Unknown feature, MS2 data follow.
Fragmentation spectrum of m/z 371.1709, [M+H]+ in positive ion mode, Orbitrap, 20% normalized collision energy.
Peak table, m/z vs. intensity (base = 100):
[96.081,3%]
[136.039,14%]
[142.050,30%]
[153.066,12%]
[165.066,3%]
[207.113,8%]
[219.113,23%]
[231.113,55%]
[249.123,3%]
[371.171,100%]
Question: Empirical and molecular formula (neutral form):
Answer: C19H22N4O4
Question: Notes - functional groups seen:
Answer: amide, pyridine, pyrrolidine
Question: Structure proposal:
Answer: Cc1nc(C(=O)N2CC3(CCN(C(=O)c4ccn(C)c(=O)c4)C3)C2)c(C)o1
